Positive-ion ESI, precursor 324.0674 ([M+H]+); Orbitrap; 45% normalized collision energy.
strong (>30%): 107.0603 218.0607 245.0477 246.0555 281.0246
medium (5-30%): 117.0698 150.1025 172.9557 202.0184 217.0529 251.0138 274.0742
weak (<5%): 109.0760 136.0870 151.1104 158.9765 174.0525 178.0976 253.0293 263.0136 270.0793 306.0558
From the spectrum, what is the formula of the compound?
C15H15Cl2N3O
Which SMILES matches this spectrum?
Cc1cnc(C(=CN(C)C)C(=O)c2ccc(Cl)cc2Cl)[nH]1
